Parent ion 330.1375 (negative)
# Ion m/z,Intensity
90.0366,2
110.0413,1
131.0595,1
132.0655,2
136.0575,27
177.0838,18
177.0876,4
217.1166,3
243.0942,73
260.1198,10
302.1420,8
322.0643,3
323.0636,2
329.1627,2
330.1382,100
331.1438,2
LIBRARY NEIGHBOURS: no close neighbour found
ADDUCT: [M-H]-
NEUTRAL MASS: 331.1445
CANDIDATE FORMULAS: C16H18FN5O2 (+1.0 ppm), C13H27F2NO2S2 (-1.1 ppm), C11H27ClN3O4P (+6.1 ppm); 43 CHNOPSFCl formulas within 10 ppm
FORMULA: C16H18FN5O2
NEUTRAL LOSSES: CO (carbon monoxide) to 302.1420
SMILES: CC(=O)NCc1cn(C2CCCN(c3cccc(F)c3)C2=O)nn1
NAME: N-({1-[1-(3-fluorophenyl)-2-oxopiperidin-3-yl]-1H-1,2,3-triazol-4-yl}methyl)acetamide
INSTRUMENT: Bruker timsTOF Pro 2
COLLISION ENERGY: 20 eV
CCS: 184.7
